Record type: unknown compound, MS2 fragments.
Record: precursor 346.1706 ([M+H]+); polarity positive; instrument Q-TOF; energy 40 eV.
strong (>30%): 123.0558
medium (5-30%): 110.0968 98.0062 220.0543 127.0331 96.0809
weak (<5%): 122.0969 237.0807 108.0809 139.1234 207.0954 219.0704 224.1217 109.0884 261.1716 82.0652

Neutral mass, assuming [M+H]+: 346.1706 - 1.0073 = 345.1633 Da.
Considering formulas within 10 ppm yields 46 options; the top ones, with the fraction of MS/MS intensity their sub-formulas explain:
C14H24FN5O2S -0.4 ppm, 94%
C15H28N3O2PS -1.9 ppm, 92%
C17H23N5OS +2.9 ppm, 100%
C16H25ClFN3O2 +4.0 ppm, 93%
C14H27N5OS2 -6.9 ppm, 90%
C17H23N5OS is favoured by the fragmentation data (+2.9 ppm; RDBE 9).
Diagnostic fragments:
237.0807 C10H13N4OS+, loss of C7H11N
220.0543 C10H10N3OS+, loss of C7H14N2
127.0331 C5H7N2S+, loss of C12H17N3O
123.0558 C6H7N2O+, loss of C11H17N3S
122.0969 C8H12N+, loss of C9H12N4OS
110.0968 C7H12N+, loss of C10H12N4OS
108.0809 C7H10N+, loss of C10H14N4OS
98.0062 C4H4NS+, loss of C13H20N4O
96.0809 C6H10N+, loss of C11H14N4OS
Correct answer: CCc1cc(C(=O)N(Cc2nccs2)C2CC23CCNCC3)n[nH]1 with formula C17H23N5OS
